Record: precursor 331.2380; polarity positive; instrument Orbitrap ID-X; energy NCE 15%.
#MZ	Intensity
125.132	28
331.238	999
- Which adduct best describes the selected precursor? [M+H]+
- So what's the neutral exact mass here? 330.2307
- Give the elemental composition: C20H30N2O2
- Predicted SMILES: CCCC1CCC(C(=O)Nc2ccccc2N2CCOCC2)CC1
